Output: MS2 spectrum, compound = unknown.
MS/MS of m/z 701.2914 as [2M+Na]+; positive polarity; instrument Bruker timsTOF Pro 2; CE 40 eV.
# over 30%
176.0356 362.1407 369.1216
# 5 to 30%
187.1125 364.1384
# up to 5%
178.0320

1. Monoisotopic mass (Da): 339.1504
2. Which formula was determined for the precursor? C34H50N2NaO8S2+
3. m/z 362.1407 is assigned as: C17H25NNaO4S+
4. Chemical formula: C17H25NO4S
5. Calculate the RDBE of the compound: 6
6. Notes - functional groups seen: methoxy, sulfonamide, benzene ring
7. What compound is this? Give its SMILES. COC(C)CS(=O)(=O)NC1CC2(CCCC2)Oc2ccccc21
